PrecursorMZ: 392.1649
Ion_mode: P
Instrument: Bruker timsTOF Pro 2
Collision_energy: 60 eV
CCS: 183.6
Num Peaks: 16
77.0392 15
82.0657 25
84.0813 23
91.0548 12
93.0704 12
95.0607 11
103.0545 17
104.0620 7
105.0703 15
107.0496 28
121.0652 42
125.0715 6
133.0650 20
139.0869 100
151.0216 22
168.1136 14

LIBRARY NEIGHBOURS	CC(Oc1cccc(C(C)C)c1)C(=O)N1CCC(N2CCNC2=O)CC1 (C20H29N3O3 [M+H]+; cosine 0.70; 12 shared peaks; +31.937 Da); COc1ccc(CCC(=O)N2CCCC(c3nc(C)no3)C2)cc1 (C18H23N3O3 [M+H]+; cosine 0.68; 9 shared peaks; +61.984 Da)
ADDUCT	[M+H]+
NEUTRAL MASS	391.1566
CANDIDATE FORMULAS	C14H28F2NO7P (+1.2 ppm), C17H19F2N7O2 (+2.0 ppm), C19H25N3O4S (+2.7 ppm), C13H27F2N3O6S (-3.2 ppm); 105 CHNOPSFCl formulas within 10 ppm
FORMULA	C19H25N3O4S
SMILES	CCS(=O)(=O)c1ccc(CCC(=O)N2CCCC(c3nc(C)no3)C2)cc1
NAME	3-[4-(ethanesulfonyl)phenyl]-1-[3-(3-methyl-1,2,4-oxadiazol-5-yl)piperidin-1-yl]propan-1-one
